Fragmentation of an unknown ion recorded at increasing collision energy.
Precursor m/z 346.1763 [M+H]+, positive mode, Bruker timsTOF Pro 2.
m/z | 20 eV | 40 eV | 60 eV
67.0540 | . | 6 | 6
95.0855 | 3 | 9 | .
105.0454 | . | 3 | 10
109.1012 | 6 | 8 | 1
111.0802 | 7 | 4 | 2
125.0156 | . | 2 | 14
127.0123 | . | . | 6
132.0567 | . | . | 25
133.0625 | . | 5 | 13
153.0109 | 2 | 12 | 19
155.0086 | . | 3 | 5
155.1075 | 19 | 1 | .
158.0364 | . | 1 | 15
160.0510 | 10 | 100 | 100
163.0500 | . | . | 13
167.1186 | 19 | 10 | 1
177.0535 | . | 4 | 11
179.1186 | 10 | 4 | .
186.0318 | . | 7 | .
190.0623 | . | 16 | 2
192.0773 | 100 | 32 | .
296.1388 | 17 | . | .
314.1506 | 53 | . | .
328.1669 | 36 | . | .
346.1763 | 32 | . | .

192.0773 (C9H10N3O2+) is most intense at low collision energy but is overtaken by 160.0510 (C8H6N3O+) at high collision energy.
FORMULA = C18H23N3O4
SMILES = c1nn2ccc(NC(=O)CC3CCOC(CC)C3)cc2c1C(=O)OC
